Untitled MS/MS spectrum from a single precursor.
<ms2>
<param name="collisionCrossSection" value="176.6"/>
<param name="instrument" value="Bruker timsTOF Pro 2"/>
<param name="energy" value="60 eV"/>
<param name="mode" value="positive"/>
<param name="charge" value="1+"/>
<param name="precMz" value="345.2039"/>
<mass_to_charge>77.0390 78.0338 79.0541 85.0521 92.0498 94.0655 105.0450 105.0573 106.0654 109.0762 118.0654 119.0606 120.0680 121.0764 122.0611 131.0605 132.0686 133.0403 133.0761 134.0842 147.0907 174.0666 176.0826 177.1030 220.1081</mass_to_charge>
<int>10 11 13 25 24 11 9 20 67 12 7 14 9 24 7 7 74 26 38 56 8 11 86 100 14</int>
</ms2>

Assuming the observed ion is [M+H]+, M is 345.2039 - 1.0073 = 344.1966 Da.
Within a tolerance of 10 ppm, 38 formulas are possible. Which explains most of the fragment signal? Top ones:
C17H24N6O2 +1.6 ppm, 98%
C14H25FN6O3 -1.7 ppm, 78%
C15H29N4O3P -3.2 ppm, 78%
C12H25ClN10 +4.1 ppm, 94%
C17H29FN2O2S +9.4 ppm, 78%
C17H24N6O2 explains the most fragment signal, so it is taken as the formula (+1.6 ppm, 9 rings plus double bonds).
Interpretation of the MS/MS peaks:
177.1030 C10H13N2O+, loss of C7H12N4O
176.0826 C9H10N3O+, loss of C8H15N3O
134.0842 C8H10N2+, loss of C9H15N4O2
133.0761 C8H9N2+, loss of C9H16N4O2
132.0686 C8H8N2+, loss of C9H17N4O2
Substructures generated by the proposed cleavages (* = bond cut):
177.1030 *Cc1ccc(N2CCOCC2)nc1
176.0826 *CCNC(=O)NCc1ccc(*)nc1
Output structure c1nn(C)cc1CCNC(=O)NCc1ccc(N2CCOCC2)nc1, formula C17H24N6O2.
